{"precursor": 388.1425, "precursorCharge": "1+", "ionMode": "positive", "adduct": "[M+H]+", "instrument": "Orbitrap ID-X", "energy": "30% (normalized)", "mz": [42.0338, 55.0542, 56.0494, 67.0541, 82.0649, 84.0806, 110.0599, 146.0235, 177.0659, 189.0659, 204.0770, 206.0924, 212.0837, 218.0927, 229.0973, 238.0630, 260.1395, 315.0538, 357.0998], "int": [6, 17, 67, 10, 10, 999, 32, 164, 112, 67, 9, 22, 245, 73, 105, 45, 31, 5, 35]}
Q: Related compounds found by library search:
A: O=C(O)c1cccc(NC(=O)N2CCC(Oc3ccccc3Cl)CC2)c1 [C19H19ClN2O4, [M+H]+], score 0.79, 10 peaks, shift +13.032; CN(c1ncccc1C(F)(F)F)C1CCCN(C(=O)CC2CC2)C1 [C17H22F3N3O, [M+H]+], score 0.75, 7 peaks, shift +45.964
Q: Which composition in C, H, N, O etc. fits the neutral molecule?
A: C20H22ClN3O3
Q: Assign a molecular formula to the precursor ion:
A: C20H23ClN3O3+
Q: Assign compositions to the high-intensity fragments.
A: 229.0973 C13H13N2O2+; 218.0927 C11H12N3O2+; 212.0837 C11H15ClNO+; 189.0659 C10H9N2O2+; 177.0659 C9H9N2O2+; 146.0235 C8H4NO2+; 84.0806 C5H10N+; 56.0494 C3H6N+
Q: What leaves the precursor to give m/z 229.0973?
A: C7H10ClNO
Q: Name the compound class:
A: Benzenoids > Benzene and substituted derivatives > N-phenylureas
Q: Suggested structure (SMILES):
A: CNC(=O)c1cccc(NC(=O)N2CCC(Oc3ccccc3Cl)CC2)c1
